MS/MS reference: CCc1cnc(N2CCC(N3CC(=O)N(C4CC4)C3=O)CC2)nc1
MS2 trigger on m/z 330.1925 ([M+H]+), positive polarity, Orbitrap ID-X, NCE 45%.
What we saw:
strong (>30%): 136.0868 [C7H10N3+] 190.1339 [C11H16N3+]
medium (5-30%): 162.1025 [C9H12N3+]
weak (<5%): 188.1183 [C11H14N3+]
